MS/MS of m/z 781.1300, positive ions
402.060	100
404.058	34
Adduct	[2M+Na]+
Formula	C18H13ClF3N3O
Instrument	Bruker timsTOF Pro 2
Collision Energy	20 eV
Ccs	281.4
